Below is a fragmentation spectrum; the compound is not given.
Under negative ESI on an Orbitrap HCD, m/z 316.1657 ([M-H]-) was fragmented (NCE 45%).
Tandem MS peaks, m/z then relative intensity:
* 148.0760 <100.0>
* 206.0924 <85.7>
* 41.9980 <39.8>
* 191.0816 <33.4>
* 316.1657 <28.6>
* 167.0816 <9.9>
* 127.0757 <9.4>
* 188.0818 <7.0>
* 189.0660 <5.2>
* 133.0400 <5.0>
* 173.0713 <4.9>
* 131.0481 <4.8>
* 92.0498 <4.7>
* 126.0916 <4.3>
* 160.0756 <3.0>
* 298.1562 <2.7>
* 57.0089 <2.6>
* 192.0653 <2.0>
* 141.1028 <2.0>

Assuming [M-H]-, what neutral mass results? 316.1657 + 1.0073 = 317.1730 Da.
Against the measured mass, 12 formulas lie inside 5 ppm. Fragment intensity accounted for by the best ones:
C11H24N7O2P +0.2 ppm, 93%
C12H24ClN7O -0.3 ppm, 85%
C10H20FN9O2 +1.8 ppm, 93%
C17H23N3O3 -3.0 ppm, 99%
C8H25FN7O3P -3.4 ppm, 92%
Since C17H23N3O3 explains more fragment intensity than any rival, it was chosen (-3.0 ppm, RDBE 8).
Main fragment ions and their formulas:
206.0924 C10H12N3O2-, loss of C7H10O
191.0816 C10H11N2O2-, loss of C7H11NO
189.0660 C10H9N2O2-, loss of C7H13NO
188.0818 C10H10N3O-, loss of C7H12O2
173.0713 C10H9N2O-, loss of C7H13NO2
167.0816 C8H11N2O2-, loss of C9H11NO
148.0760 C9H10NO-, loss of C8H12N2O2
133.0400 C7H5N2O-, loss of C10H17NO2
41.9980 CNO-, loss of C16H22N2O2; cyanate
Cleaved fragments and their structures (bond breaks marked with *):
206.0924 *NNC(=O)c1ccc(NC(=O)CC)cc1
191.0816 *NC(=O)c1ccc(NC(=O)CC)cc1
189.0660 *NC(=O)c1ccc(NC(=O)CC)cc1
167.0816 *C(=O)NNC(=O)C1CCCCC1
Formula C17H23N3O3 - structure CCC(=O)Nc1ccc(C(=O)NNC(=O)C2CCCCC2)cc1.
